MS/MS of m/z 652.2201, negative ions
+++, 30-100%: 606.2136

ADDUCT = [M+HCOO]-
FORMULA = C32H32F3N5O2S
FRAGMENTS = 606.2136 C32H31F3N5O2S-
NAME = ALW-II-41-27
SMILES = CCN1CCN(Cc2ccc(NC(=O)c3ccc(C)c(NC(=O)c4cncc(-c5cccs5)c4)c3)cc2C(F)(F)F)CC1
INSTRUMENT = Orbitrap ID-X
COLLISION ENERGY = NCE 20%
